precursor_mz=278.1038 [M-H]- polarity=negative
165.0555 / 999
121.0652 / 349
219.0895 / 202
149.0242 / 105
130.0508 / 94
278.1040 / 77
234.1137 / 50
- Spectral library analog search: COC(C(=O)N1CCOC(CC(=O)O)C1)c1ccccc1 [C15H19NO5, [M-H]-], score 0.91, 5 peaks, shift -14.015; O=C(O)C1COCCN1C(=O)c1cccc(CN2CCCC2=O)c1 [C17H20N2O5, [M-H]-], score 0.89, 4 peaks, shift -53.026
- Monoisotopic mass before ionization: 279.1107
- Possible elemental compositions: C14H17NO5 (+1.4 ppm), C15H13N5O (-3.3 ppm), C8H18N5O4P (+5.1 ppm); 17 CHNOPSFCl formulas within 10 ppm
- Write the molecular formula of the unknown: C14H17NO5
- Best-matching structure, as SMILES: COC(C(=O)N1CCOCC1C(=O)O)c1ccccc1
- MS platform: Bruker timsTOF Pro 2
- CE: 20 eV
- Collision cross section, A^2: 165.5
